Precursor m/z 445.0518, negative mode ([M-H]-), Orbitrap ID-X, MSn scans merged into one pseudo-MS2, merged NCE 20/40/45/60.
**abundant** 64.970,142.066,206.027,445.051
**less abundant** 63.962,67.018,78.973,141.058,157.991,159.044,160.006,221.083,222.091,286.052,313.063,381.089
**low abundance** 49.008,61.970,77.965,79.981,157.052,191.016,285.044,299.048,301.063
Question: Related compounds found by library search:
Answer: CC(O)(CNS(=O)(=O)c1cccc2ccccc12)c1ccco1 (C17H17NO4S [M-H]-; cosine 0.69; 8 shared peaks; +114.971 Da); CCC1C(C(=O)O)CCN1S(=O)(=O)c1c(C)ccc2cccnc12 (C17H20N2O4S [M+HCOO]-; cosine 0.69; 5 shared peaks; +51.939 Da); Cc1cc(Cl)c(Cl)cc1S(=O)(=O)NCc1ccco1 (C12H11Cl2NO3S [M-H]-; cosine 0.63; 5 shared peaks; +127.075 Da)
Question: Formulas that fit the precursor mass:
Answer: C10H20Cl2N10O2S2 (+0.4 ppm), C11H24ClFN2O9S2 (-1.1 ppm), C11H19Cl2F3N4O7 (+1.8 ppm), C23H21Cl2O3P (-3.3 ppm), C20H18N2O6S2 (-3.5 ppm); 193 CHNOPSFCl formulas within 5 ppm
Question: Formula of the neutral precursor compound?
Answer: C20H18N2O6S2
Question: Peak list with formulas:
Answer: 206.027 C10H8NO2S-, 64.970 HO2S-, 63.962 O2S-
Question: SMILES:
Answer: c1coc(CNS(=O)(=O)c2cccc3c(S(=O)(=O)NCc4ccco4)cccc23)c1
